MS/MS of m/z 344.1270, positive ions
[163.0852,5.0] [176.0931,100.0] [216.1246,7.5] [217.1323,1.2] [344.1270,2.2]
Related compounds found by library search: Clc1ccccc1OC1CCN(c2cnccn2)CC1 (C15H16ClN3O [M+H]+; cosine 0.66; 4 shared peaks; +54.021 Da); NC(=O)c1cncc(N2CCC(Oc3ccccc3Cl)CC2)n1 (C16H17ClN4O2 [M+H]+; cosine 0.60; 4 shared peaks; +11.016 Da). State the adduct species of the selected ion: [M+H]+. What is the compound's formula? C17H18ClN5O. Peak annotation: 216.1246 C11H14N5+; 176.0931 C8H10N5+; 163.0852 C7H9N5+. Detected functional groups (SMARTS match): benzene ring; pyrrolidine; pyrimidine; aryl chloride. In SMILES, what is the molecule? Clc1ccc(OC2CCN(c3cc(CC)nc4ncnn34)C2)cc1. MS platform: Orbitrap ID-X. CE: NCE 45.
